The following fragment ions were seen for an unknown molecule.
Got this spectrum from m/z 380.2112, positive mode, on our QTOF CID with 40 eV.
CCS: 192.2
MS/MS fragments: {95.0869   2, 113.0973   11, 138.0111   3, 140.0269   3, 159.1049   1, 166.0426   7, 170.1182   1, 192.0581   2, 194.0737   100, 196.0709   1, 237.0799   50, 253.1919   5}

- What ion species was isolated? [M+H]+
- What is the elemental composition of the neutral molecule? C20H30ClN3O2
- Please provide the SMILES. CN(CCC1CCOCC1)C(=O)NC1CCCN(c2ccccc2Cl)C1
